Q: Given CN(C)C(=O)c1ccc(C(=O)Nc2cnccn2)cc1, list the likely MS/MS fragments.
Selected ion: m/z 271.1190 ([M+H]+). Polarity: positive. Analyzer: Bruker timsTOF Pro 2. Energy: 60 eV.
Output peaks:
m/z	intensidad
73.008	3.7
74.016	21.2
75.023	70.9
77.039	38.4
79.054	11.3
91.055	22.9
103.018	100.0
104.026	44.0
104.050	5.9
105.034	18.8
105.057	14.0
118.066	5.4
120.081	24.8
147.068	6.5
148.075	3.8
176.072	4.5
CCS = 169.2
